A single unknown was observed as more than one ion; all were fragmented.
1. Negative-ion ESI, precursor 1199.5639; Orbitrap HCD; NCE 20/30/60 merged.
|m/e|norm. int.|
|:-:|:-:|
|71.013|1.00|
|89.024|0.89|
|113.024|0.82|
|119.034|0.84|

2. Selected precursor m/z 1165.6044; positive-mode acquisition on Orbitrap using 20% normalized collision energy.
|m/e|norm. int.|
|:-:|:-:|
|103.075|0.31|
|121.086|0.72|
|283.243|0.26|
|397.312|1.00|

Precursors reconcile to 1164.5945 from 1199.5639 as [M+Cl]-; 1164.5971 from 1165.6044 as [M+H]+.
1. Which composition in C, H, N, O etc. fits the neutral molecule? C56H92O25
2. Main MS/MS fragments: from the [M+H]+ precursor, 397.312 C27H41O2+; 121.086 C5H13O3+
3. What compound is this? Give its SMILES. CC1CCC2(OC1)OC1CC3C4CC=C5CC(OCCC(COC6OC(CO)C(OC7OC(CO)C(O)C(O)C7O)C(O)C6O)COC6OC(CO)C(OC7OC(CO)C(O)C(O)C7O)C(O)C6O)CCC5(C)C4CCC3(C)C1C2C
4. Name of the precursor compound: Glyco-diosgenin
